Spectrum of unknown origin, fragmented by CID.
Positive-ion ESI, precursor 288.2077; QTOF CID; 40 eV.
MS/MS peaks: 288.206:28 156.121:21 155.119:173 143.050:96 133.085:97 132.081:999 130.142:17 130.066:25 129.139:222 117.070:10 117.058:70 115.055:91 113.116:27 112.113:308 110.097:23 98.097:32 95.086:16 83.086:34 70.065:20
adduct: [M+H]+
formula: C17H25N3O
groups: amide; primary amine; secondary amine; benzene ring; piperidine
smiles: CC1(CNC(=O)C2(N)Cc3ccccc3C2)CCCNC1
